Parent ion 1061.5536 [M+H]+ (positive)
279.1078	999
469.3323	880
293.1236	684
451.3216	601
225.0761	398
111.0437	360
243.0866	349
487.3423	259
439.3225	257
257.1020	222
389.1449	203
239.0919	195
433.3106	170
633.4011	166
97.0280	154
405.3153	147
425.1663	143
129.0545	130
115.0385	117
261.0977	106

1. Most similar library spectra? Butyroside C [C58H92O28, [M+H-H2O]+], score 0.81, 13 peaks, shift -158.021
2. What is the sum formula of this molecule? C52H84O22
3. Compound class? Lipids and lipid-like molecules > Prenol lipids > Triterpenoids
4. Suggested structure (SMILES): CC1OC(OC2C(O)COC(OC3C(C)OC(OC4C(OC(=O)C56CCC(C)(C)CC5C5=CCC7C8(C)CC(O)C(O)C(C)(CO)C8C(O)CC7(C)C5(C)CC6)OCC(O)C4O)C(O)C3O)C2O)C(O)C(O)C1O
5. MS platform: Orbitrap ID-X
6. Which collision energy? NCE 15%
